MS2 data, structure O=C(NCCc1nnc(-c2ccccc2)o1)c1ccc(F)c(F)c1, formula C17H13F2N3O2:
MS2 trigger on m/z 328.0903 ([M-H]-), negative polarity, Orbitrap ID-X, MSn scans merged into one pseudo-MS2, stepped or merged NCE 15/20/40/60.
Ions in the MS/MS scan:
156.026	999
41.998	690	CNO-
93.015	127	C6H2F-
159.056	115	C9H7N2O-
73.008	83	C6H-
113.021	78	C6H3F2-
328.090	48	C17H12F2N3O2-
117.045	46	C7H5N2-
